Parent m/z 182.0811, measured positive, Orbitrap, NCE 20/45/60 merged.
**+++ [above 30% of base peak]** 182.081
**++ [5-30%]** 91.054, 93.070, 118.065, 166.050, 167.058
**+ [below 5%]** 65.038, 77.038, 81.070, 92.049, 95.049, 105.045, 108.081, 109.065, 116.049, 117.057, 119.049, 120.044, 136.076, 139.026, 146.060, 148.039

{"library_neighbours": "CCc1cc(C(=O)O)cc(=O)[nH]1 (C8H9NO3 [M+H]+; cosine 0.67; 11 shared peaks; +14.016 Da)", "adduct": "[M+H]+", "candidate_formulas": "C9H11NO3 (-0.4 ppm), C7H13F2NS (+0.8 ppm), C4H12ClN5O (+4.3 ppm)", "formula": "C9H11NO3", "fragments": "167.058 C8H9NO3+; 166.050 C8H8NO3+; 118.065 C8H8N+", "smiles": "CC(C)c1cc(C(=O)O)cc(=O)[nH]1"}
